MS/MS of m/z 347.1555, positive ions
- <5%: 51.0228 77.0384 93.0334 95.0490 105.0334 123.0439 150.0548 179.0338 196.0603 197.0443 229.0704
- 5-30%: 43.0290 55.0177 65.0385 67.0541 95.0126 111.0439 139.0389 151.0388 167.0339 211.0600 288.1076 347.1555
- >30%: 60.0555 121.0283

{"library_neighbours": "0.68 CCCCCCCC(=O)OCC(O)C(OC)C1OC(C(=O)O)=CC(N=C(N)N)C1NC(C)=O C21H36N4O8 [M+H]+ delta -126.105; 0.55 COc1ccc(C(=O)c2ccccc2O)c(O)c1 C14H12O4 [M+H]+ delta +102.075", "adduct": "[M+H]+", "formula": "C13H22N4O7", "fragments": "121.0283 C7H5O2+; 65.0385 C5H5+; 60.0555 CH6N3+", "smiles": "COC(C(O)CO)C1OC(C(=O)O)=CC(N=C(N)N)C1NC(C)=O", "name": "Laninamivir", "instrument": "Orbitrap ID-X, MSn scans merged into one pseudo-MS2", "collision_energy": "NCE 20/30/40/60 merged"}
